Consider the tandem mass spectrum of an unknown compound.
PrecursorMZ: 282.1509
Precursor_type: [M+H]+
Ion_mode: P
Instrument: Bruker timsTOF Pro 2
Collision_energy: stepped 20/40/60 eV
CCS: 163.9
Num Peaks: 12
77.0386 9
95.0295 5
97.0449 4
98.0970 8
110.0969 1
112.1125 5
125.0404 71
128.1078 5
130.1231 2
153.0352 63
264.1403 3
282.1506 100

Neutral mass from [M+H]+: 282.1509 - 1.0073 = 281.1436 Da.
Formula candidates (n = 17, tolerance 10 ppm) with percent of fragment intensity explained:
C15H20FNO3 +3.2 ppm, 100%
C13H17F2N5 -5.6 ppm, 18%
C10H21ClFN5O +6.3 ppm, 48%
C15H20FNO3 (+3.2 ppm, RDBE 6) gives the best fit to the product ions.
My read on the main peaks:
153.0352 C8H6FO2+, loss of C7H15NO
128.1078 C7H14NO+, loss of C8H7FO2
125.0404 C7H6FO+, loss of C8H15NO2
98.0970 C6H12N+, loss of C9H9FO3
77.0386 C6H5+, loss of C9H16FNO3; phenyl
Hence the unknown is c1(F)cc(C(=O)O)ccc1CN1CCCCCC1CO, corresponding to C15H20FNO3.
